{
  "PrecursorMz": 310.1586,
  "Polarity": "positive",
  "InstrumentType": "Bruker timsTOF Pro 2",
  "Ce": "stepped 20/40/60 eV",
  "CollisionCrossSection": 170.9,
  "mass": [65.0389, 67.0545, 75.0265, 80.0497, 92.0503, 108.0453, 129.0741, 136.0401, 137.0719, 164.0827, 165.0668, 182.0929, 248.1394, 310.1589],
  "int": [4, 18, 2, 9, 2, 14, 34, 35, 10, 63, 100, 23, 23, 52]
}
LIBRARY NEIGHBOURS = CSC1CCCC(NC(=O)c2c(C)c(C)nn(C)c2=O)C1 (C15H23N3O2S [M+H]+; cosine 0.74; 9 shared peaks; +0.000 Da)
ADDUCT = [M+H]+
CANDIDATE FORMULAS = C15H23N3O2S (+0.7 ppm), C13H25FNO4P (+2.6 ppm), C12H24FN3O3S (-3.0 ppm), C20H20FNO (-5.1 ppm), C15H20FN3O3 (+7.9 ppm); 26 CHNOPSFCl formulas within 10 ppm
FORMULA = C15H23N3O2S
SMILES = CCSC1CCC(NC(=O)c2c(C)c(C)nn(C)c2=O)C1
